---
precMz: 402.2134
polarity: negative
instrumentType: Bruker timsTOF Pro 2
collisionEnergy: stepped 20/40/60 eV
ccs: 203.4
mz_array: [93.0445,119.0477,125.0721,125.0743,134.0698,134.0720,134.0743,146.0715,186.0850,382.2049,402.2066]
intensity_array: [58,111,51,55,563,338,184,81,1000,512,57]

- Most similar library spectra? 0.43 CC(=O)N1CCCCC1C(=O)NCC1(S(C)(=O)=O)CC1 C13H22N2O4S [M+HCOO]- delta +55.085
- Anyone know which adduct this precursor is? [M-H]-
- Which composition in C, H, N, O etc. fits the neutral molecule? C18H28F3N5O2
- Note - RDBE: 6
- SMILES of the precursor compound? Cc1nn(C)c(C)c1C(NC(=O)NC1CCN(C(=O)C(C)C)CC1)C(F)(F)F
